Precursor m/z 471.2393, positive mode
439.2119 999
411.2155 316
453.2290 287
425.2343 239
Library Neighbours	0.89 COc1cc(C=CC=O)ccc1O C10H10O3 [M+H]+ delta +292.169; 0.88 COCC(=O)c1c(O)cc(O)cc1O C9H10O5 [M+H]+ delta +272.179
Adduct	[M+H]+
Neutral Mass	470.2305
Formula	C27H34O7
Class	Lipids and lipid-like molecules > Prenol lipids > Triterpenoids
Smiles	C=C1C2CCC3(C)C(c4ccoc4)OC(=O)CC13OC1CC(=O)C(C)(C)C(CC(=O)OC)C12C
Name	Methyl angolensate
Reported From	Swietenia mahagoni, Khaya senegalensis, Entandrophragma angolense, Xylocarpus granatum and others
Instrument	Orbitrap ID-X
Collision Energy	20% (normalized)
